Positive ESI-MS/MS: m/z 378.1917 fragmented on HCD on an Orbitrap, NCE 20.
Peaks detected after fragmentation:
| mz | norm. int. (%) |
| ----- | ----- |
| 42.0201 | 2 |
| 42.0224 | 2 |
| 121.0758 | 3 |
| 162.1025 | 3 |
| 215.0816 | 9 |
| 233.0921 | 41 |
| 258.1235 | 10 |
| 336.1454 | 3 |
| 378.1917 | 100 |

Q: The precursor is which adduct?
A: [M+H]+
Q: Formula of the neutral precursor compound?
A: C21H23N5O2
Q: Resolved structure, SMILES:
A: c1ccnc(N2CCN(C(=O)c3nn(C(C)C)c(=O)c4ccccc34)CC2)c1
